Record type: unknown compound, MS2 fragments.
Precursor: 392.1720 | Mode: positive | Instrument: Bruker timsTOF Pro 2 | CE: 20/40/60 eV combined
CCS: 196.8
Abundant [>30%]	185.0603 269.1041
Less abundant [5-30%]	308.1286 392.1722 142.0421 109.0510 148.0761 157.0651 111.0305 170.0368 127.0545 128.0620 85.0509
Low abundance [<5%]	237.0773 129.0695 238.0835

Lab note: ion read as [M+H]+, so M = 392.1720 - 1.0073 = 391.1647 Da.
At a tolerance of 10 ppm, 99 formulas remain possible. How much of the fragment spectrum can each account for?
C12H23FN9O3P +0.4 ppm, 99%
C21H21N5O3 +0.7 ppm, 100%
C18H22FN5O4 -2.2 ppm, 98%
C15H22N9O2P +3.4 ppm, 100%
Fragment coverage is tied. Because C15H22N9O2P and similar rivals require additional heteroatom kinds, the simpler C21H21N5O3 is chosen (+0.7 ppm; RDBE 14).
Sub-formulas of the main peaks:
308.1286 C19H18NO3+, loss of C2H4N4
269.1041 C14H13N4O2+, loss of C7H9NO
185.0603 C12H9O2+, loss of C9H13N5O
170.0368 C9H4N3O+, loss of C12H18N2O2
157.0651 C11H9O+, loss of C10H13N5O2
148.0761 C9H10NO+, loss of C12H12N4O2
142.0421 C8H4N3+, loss of C13H18N2O3
128.0620 C10H8+, loss of C11H14N5O3
85.0509 C2H5N4+, loss of C19H17NO3
The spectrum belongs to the C21H21N5O3 compound COc1cccc(C2C(C(=O)Nc3ccccc3OC)=C(C)Nc3ncnn32)c1.
